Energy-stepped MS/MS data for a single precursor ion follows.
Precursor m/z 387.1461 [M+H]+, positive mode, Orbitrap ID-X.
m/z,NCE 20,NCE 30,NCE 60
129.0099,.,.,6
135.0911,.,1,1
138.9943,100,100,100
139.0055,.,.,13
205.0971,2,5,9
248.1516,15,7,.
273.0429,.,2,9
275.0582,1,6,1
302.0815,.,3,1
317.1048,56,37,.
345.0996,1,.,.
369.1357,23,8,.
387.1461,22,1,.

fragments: 369.1357 C21H22ClN2O2+; 317.1048 C17H18ClN2O2+; 248.1516 C14H20N2O2+; 138.9943 C7H4ClO+
formula: C21H23ClN2O3
smiles: CCCN1C(=O)C(C)(C)COc2ccc(NC(=O)c3ccc(Cl)cc3)cc21
